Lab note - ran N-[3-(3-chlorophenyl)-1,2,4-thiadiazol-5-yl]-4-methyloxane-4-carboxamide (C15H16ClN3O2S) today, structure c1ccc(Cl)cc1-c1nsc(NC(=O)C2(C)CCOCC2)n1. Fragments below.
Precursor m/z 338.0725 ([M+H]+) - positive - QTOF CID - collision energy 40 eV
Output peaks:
99.081	999	C6H11O+
212.005	738	C8H7ClN3S+
81.070	722	C6H9+
169.983	402
69.070	170	C5H9+
75.002	133
79.055	127	C6H7+
338.074	52	C15H17ClN3O2S+
138.011	50
71.086	31	C5H11+
CCS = 180.0
